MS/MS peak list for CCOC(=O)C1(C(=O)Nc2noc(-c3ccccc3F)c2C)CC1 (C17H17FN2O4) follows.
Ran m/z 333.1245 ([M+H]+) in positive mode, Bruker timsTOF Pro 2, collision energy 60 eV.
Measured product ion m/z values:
85.0295 7 C4H5O2+
95.0161 100
101.0393 4
103.0552 4
113.0245 45
121.0453 7
123.0255 61
128.0506 7
133.0458 6
148.0535 16
149.0635 6 C9H8FN+
176.0402 9 C9H5FN2O+
Collision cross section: 176.9
